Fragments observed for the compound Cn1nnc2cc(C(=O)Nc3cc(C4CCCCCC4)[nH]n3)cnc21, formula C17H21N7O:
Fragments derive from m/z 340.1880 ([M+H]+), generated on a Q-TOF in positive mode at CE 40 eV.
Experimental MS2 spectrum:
strong (>30%): 133.041
medium (5-30%): 107.061 281.141 294.172 105.045 92.038
weak (<5%): 106.029 78.035
CCS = 193.3
